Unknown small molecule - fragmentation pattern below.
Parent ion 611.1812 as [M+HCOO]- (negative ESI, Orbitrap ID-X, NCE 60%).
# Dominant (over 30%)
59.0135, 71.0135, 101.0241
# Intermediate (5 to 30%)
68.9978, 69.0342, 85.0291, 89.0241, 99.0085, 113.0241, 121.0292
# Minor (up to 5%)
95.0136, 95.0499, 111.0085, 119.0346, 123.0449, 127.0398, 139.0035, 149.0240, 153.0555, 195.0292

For [M+HCOO]- the neutral molecule weighs 611.1812 - 44.9982 = 566.1830.
Accurate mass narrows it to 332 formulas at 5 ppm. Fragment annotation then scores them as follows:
C31H26F4N2O4 +0.2 ppm, 100%
C20H34N6O9S2 +0.2 ppm, 100%
C30H27N6O4P -0.3 ppm, 100%
C20H26N10O10 -0.6 ppm, 100%
C23H34O16 -3.0 ppm, 100%
Fragment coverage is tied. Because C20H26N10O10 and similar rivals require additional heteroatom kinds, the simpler C23H34O16 is chosen (-3.0 ppm; RDBE 7).
MS2 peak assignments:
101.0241 C4H5O3-, loss of C20H30O15
89.0241 C3H5O3-, loss of C21H30O15
71.0135 C3H3O2-, loss of C21H32O16
69.0342 C4H5O-, loss of C20H30O17
59.0135 C2H3O2-, loss of C22H32O16; acetate or sugar cross-ring ion
The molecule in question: Methyl glucooleoside (C23H34O16), SMILES C1(O)C(CO)OC(OC(=O)CC2C(C(=O)OC)=COC(OC3OC(CO)C(O)C(O)C3O)C2=CC)C(O)C1O.
Biosynthetic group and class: Terpenoids / Monoterpenoids / Secoiridoid monoterpenoids
Which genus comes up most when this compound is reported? Syringa
